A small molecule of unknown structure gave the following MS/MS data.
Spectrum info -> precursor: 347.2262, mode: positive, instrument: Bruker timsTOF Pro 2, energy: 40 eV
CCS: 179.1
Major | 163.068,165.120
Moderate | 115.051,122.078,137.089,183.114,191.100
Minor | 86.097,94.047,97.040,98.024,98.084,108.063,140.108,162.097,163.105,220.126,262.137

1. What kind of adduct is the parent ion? [M+H]+
2. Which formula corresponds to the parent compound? C16H28F2N4O2
3. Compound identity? N-cyclopentyl-3-{[4-(2,2-difluoroethyl)-1,4-diazepane-1-carbonyl]amino}propanamide
4. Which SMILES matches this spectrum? O=C(CCNC(=O)N1CCCN(CC(F)F)CC1)NC1CCCC1
